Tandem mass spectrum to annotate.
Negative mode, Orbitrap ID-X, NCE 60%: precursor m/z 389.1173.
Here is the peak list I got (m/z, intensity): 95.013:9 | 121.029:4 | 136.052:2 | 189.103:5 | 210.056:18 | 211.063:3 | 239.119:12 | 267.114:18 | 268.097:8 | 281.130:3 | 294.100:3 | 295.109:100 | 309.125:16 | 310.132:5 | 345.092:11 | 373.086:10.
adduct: [M-H]-
formula: C19H22N2O5S
smiles: COc1ccc(S(=O)(=O)Nc2ccc(N3CCCC3=O)c(C)c2)cc1OC
